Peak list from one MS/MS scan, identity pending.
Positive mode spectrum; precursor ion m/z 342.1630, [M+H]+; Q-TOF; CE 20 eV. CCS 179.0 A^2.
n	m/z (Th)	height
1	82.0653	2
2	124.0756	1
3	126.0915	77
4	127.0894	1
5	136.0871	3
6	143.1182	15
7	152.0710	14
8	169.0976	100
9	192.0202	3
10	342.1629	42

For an [M+H]+ ion, the uncharged species has mass 342.1630 - 1.0073 = 341.1557 Da.
Elemental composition C16H21F2N3O3 (+1.8 ppm, RDBE 7), picked from 44 formulas within 10 ppm.
Annotated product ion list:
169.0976 C8H13N2O2+, loss of C8H9F2NO
152.0710 C8H10NO2+, loss of C8H12F2N2O
143.1182 C7H15N2O+, loss of C9H7F2NO2
136.0871 C7H10N3+, loss of C9H12F2O3
126.0915 C7H12NO+, loss of C9H10F2N2O2
Possible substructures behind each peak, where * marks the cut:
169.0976 *C(=O)N1CCC(CC(N)=O)CC1
152.0710 *C(=O)CC1CCN(C(*)=O)CC1
143.1182 *N1CCC(CC(N)=O)CC1
Structure: NC(=O)CC1CCN(C(=O)NCCOc2ccc(F)cc2F)CC1 (C16H21F2N3O3).
